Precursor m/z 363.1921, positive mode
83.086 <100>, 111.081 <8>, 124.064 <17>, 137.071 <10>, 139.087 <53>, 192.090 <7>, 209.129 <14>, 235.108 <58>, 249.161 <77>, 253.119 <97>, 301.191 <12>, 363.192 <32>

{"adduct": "[M+H]+", "candidate_formulas": "C19H26N2O5 (+1.8 ppm), C9H28Cl2N10O (+6.5 ppm), C14H24F2N6O3 (-8.2 ppm); 57 CHNOPSFCl formulas within 10 ppm", "formula": "C19H26N2O5", "name": "2-[(3-cyclohexaneamido-4-methoxyphenyl)carbamoyl]-2,2-dimethylacetic acid", "smiles": "COc1ccc(NC(=O)C(C)(C)C(=O)O)cc1NC(=O)C1CCCCC1", "instrument": "Bruker timsTOF Pro 2", "collision_energy": "stepped 20/40/60 eV", "ccs": "195.4"}
